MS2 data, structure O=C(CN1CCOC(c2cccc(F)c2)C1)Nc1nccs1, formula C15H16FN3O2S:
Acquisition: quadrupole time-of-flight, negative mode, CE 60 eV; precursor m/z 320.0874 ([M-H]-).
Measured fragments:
99.002 100 C3H3N2S-
97.994 94 C3H2N2S-
262.100 67
138.067 40
110.036 36
137.041 35 C8H6FO-
95.030 28 C6H4F-
65.015 21 C3HN2-
124.052 20
68.001 14 C2N2O-
134.040 6 C8H5FN-
71.991 5
Ion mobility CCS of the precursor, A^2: 175.4
